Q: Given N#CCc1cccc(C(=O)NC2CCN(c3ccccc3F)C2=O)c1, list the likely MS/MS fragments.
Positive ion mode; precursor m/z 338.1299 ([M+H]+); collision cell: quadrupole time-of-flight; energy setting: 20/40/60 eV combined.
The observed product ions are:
77.038 20 C6H5+
89.039 262 C7H5+
95.030 29 C6H4F+
116.050 801 C8H6N+
122.041 141 C7H5FN+
124.056 137 C7H7FN+
130.066 24 C9H8N+
135.048 31 C8H6FN+
143.061 22
144.045 999 C9H6NO+
150.072 89 C9H9FN+
178.067 604 C10H9FNO+
292.124 23 C18H15FN3+
320.120 317 C19H15FN3O+
338.130 271 C19H17FN3O2+
Collision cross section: 183.2
